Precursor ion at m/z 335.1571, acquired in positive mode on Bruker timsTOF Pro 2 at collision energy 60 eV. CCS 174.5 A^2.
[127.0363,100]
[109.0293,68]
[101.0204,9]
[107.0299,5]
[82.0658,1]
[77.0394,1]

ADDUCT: [M+H]+
CANDIDATE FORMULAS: C18H20F2N2O2 (+1.6 ppm), C8H18F4N8O2 (+2.8 ppm), C12H22N4O7 (+2.9 ppm), C11H17F3N8O (+6.2 ppm), C15H24F2N2O2S (-8.5 ppm); 50 CHNOPSFCl formulas within 10 ppm
FORMULA: C18H20F2N2O2
FRAGMENTS: 127.0363 C7H5F2+; 109.0293 C6H5O2+
SMILES: Cc1occc1C(=O)NC1CCN(Cc2cccc(F)c2F)CC1
NAME: N-{1-[(2,3-difluorophenyl)methyl]piperidin-4-yl}-2-methylfuran-3-carboxamide
